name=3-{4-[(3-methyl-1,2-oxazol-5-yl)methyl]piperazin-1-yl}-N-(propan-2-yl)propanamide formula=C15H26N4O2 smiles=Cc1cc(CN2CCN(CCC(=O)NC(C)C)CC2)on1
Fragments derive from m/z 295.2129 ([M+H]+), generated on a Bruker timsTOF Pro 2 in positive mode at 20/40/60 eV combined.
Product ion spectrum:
+++, over 30%	194.1293, 295.2134
++, 5 to 30%	70.0652, 96.0445, 97.0760, 98.0839, 111.0917, 151.0869
